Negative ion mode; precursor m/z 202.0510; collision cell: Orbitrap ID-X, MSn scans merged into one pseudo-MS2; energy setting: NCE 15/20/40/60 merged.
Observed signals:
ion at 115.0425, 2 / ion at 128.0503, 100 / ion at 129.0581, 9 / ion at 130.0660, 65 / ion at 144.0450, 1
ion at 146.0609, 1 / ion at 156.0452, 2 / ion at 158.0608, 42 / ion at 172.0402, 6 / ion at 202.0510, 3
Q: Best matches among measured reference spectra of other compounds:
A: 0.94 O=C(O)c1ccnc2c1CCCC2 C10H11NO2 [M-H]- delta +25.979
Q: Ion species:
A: [M-H]-
Q: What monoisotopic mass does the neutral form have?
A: 203.0582
Q: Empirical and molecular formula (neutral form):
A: C11H9NO3
Q: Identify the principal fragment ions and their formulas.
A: 172.0402 C10H6NO2-, 158.0608 C10H8NO-, 130.0660 C9H8N-, 129.0581 C9H7N-, 128.0503 C9H6N-
Q: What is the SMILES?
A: COc1cnc2ccccc2c1C(=O)O
Q: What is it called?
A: 3-methoxyquinoline-4-carboxylic acid
